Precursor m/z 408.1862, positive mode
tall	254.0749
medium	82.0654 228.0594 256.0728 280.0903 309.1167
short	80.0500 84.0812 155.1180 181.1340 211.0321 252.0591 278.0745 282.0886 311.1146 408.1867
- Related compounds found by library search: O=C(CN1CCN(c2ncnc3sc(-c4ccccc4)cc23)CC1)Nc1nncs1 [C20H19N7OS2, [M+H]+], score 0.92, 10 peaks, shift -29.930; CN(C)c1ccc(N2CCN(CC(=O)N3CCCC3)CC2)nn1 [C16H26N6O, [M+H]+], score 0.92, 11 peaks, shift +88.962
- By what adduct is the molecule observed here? [M+H]+
- Predicted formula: C22H25N5OS
- Any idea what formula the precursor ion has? C22H26N5OS+
- Top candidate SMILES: O=C(CN1CCN(c2ncnc3sc(-c4ccccc4)cc23)CC1)N1CCCC1
- Library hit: 2-(4-{6-phenylthieno[2,3-d]pyrimidin-4-yl}piperazin-1-yl)-1-(pyrrolidin-1-yl)ethan-1-one
- Instrument: Bruker timsTOF Pro 2
- Collision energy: 40 eV
- Collision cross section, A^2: 205.2
